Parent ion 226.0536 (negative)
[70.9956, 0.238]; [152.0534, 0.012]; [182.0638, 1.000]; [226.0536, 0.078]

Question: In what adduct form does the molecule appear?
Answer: [M-H]-
Question: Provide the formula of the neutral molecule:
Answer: C10H13NO3S
Question: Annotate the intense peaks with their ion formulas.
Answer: 182.0638 C9H12NOS-
Question: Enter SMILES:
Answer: Cc1nc(C2CCCOC2)sc1C(=O)O
Question: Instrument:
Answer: Orbitrap ID-X
Question: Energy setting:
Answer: NCE 15
